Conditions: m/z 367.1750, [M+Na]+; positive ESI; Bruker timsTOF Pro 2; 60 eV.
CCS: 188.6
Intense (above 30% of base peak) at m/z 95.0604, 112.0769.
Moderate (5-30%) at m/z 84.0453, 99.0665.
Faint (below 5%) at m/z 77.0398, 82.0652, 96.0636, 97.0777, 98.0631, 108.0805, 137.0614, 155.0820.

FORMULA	C18H24N4O3
FRAGMENTS	155.0820 C7H11N2O2+, 112.0769 C6H10NO+, 108.0805 C7H10N+, 97.0777 C5H9N2+, 95.0604 C5H7N2+, 84.0453 C4H6NO+, 82.0652 C5H8N+
SMILES	CC1OCCN(Cc2noc3c2CCCC3)C1c1nc(C2CC2)no1
